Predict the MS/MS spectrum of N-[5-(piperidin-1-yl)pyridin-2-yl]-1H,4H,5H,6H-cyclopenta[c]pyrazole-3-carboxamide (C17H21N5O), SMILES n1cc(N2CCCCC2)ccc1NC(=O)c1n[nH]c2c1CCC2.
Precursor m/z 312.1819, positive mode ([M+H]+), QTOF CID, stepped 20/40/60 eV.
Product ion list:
312.183 ... 1.00; 135.056 ... 0.52; 178.134 ... 0.26; 161.108 ... 0.18; 294.172 ... 0.17; 134.097 ... 0.04; 77.039 ... 0.04; 95.061 ... 0.04
